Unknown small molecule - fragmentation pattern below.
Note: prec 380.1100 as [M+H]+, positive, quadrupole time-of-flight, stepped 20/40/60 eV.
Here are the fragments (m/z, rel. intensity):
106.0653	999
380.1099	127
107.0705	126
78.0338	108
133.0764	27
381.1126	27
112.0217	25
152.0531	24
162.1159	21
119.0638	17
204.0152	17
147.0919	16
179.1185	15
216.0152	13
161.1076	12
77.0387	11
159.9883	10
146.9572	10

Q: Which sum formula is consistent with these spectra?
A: C17H21N3O3S2
Q: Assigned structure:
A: CC(=O)NCc1ccc(S(=O)(=O)N(C2CC2)C(C)c2ccccn2)s1
Q: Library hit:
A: N-[(5-{cyclopropyl[1-(pyridin-2-yl)ethyl]sulfamoyl}thiophen-2-yl)methyl]acetamide
